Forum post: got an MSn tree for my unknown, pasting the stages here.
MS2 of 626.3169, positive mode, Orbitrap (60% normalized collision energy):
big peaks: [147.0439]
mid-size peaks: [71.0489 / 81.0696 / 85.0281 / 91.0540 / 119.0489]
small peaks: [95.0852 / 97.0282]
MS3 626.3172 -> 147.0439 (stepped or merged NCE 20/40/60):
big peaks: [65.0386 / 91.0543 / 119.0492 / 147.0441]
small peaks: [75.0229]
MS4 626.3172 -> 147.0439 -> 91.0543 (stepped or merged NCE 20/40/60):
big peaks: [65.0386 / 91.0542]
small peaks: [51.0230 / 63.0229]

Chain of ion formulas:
C31H48NO12+ -(C22H41NO10)-> C9H7O2+ -(C2O2)-> C7H7+
adduct	[M+NH4]+
formula	C31H44O12
name	ligurobustoside C
smiles	CC(C)=CCCC(C)=CCOC1OC(CO)C(OC(=O)C=Cc2ccc(O)cc2)C(OC2OC(C)C(O)C(O)C2O)C1O
reported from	Ligustrum robustum, Ligustrum pricei
